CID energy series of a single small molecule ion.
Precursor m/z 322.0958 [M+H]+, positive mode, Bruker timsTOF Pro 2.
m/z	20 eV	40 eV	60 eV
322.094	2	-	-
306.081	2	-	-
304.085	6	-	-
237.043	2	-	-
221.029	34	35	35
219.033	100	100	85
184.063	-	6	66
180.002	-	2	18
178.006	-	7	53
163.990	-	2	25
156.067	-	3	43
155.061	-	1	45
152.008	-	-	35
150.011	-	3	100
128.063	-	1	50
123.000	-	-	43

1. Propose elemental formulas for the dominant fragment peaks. 219.033 C11H8ClN2O+, 155.061 C10H7N2+
2. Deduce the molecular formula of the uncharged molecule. C15H16ClN3O3
3. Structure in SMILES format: CC(CNC(=O)c1cn(C)nc1-c1ccccc1Cl)C(=O)O
